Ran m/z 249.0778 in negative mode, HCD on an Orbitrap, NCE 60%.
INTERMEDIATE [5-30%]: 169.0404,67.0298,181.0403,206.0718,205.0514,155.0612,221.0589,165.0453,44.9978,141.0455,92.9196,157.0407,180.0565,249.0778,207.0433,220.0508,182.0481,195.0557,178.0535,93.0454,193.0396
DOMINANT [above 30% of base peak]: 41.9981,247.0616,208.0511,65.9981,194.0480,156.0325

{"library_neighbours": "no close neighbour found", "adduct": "[M-H]-", "formula": "C14H10N4O", "precursor_ion": "C14H9N4O-", "fragments": "208.0511 C12H6N3O-, 194.0480 C12H6N2O-, 41.9981 CNO-", "neutral_losses": "C2H3N (acetonitrile) to 208.0511", "rdbe": "12", "smiles": "Cc1[nH]c(=O)c(C#N)cc1-c1ccc2nccn2c1", "name": "Olprinone"}
